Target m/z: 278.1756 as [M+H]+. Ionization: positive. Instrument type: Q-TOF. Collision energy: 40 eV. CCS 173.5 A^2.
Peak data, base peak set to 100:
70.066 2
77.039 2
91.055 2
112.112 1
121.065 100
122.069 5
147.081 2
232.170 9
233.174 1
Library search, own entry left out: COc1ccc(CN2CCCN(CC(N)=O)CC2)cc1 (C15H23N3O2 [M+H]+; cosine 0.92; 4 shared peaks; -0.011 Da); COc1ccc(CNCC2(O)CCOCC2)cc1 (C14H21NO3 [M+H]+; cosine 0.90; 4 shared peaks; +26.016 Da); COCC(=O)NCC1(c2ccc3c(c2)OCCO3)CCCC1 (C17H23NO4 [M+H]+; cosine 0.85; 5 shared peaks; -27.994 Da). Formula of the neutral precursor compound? C16H23NO3. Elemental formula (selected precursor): C16H24NO3+. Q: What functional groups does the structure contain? carboxylic acid; methoxy; tertiary amine; benzene ring; piperidine. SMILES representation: c1cc(OC)ccc1CCC1CCN(CC(=O)O)CC1. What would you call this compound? 2-{4-[2-(4-methoxyphenyl)ethyl]piperidin-1-yl}acetic acid.
